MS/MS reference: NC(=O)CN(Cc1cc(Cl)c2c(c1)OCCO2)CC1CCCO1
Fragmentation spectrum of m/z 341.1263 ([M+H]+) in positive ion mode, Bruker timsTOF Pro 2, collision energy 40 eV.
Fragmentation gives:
Masse 91.055 Int. 52 [C7H7+], Masse 155.026 Int. 83 [C8H8ClO+], Masse 157.006 Int. 63 [C7H6ClO2+], Masse 165.011 Int. 40 [C9H6ClO+], Masse 183.021 Int. 1000 [C9H8ClO2+]
Collision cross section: 179.5
